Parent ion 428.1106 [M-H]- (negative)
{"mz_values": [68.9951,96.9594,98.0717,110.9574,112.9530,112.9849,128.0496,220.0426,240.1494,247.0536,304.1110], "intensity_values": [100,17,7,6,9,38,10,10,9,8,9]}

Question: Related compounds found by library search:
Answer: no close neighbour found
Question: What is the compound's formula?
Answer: C21H23N3O3S2
Question: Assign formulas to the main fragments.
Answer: 304.1110 C15H18N3O2S-; 247.0536 C12H11N2O2S-
Question: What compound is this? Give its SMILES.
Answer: c1(C2=C(C)C(N3CCCN(C(=O)Cc4cccs4)CC3)=NS2(=O)=O)ccccc1
Question: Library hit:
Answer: 1-[4-(4-METHYL-1,1-DIOXIDO-5-PHENYL-3-ISOTHIAZOLYL)-1,4-DIAZEPAN-1-YL]-2-(2-THIENYL)ETHANONE
Question: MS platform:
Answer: Orbitrap ID-X
Question: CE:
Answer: 60% (normalized)
